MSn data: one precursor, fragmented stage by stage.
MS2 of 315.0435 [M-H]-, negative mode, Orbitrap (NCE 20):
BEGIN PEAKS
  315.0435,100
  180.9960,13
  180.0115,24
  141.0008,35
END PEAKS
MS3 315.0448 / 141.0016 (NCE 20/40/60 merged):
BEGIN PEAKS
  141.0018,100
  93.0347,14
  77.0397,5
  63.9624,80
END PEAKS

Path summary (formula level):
C15H11N2O4S-, minus C9H6N2O2 gives C6H5O2S-
Formula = C15H12N2O4S
Smiles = O=C1NN=C(CS(=O)(=O)c2ccccc2)Oc2ccccc21
